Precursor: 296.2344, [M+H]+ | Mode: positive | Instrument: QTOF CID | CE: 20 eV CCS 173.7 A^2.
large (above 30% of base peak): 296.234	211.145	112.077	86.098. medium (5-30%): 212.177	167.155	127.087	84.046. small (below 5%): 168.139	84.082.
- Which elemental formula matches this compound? C16H29N3O2
- SMILES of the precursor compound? CCN(C(=O)NC1CCN(C(=O)CC(C)C)CC1)C1CC1
